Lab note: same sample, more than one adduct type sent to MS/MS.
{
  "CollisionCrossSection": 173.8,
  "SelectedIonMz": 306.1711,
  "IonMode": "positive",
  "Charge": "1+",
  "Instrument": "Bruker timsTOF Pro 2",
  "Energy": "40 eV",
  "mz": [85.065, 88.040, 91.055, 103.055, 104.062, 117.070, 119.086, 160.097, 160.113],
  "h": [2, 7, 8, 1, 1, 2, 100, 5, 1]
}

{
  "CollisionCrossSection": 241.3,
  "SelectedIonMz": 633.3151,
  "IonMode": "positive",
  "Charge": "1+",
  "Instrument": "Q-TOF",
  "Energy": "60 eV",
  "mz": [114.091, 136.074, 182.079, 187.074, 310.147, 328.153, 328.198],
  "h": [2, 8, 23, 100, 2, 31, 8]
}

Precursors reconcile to 305.1638 from 306.1711 as [M+H]+; 305.1629 from 633.3151 as [2M+Na]+.
Formula	C17H23NO4
Fragments	from the [M+H]+ precursor, 160.097 C7H14NO3+; 119.086 C9H11+; 91.055 C7H7+; 88.040 C3H6NO2+
Name	2-[2-(2,5-dimethylphenyl)-N-(oxan-4-yl)acetamido]acetic acid
Smiles	Cc1ccc(C)c(CC(=O)N(CC(=O)O)C2CCOCC2)c1
